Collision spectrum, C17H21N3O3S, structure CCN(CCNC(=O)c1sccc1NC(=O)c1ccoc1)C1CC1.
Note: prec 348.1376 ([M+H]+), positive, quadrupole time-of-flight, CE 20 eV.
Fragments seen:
263.0492 100 C12H11N2O3S+
348.1381 77 C17H22N3O3S+
220.0074 15 C10H6NO3S+
112.1127 11 C7H14N+
245.0391 9 C12H9N2O2S+
129.1392 5 C7H17N2+
